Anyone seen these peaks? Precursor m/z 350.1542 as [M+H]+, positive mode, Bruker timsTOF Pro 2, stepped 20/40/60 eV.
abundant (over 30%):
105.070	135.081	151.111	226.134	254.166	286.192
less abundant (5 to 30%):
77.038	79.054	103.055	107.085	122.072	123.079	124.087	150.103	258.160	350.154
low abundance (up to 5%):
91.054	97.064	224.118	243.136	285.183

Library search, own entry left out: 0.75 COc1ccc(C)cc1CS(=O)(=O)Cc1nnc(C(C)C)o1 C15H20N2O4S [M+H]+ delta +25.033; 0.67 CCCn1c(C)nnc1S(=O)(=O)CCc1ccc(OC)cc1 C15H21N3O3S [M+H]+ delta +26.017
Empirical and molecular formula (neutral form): C17H23N3O3S
SMILES: COc1ccc(C)cc1CS(=O)(=O)Cc1nnc(C2CCC2)n1C
